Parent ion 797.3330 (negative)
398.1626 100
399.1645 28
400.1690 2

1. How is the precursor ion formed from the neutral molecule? [2M-H]-
2. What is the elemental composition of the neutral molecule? C23H21N5O2
3. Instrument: Bruker timsTOF Pro 2
4. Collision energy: 20 eV
5. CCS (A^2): 283.9
